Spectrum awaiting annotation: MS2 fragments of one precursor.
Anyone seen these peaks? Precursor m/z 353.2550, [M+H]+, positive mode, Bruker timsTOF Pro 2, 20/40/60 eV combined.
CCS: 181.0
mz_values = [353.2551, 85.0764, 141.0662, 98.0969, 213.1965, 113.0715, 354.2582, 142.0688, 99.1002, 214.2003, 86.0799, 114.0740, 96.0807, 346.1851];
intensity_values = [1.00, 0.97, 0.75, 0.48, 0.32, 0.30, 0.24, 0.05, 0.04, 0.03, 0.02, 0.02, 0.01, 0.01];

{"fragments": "213.1965 C12H25N2O+; 141.0662 C6H9N2O2+; 113.0715 C5H9N2O+; 98.0969 C6H12N+; 85.0764 C4H9N2+", "formula": "C18H32N4O3", "rdbe": "5", "groups": "amide; lactam; secondary amine; tertiary amine; piperidine; piperazine; morpholine", "smiles": "C1(C)CN(CC2CCN(C(=O)CN3CCNCC3=O)CC2)CC(C)O1"}
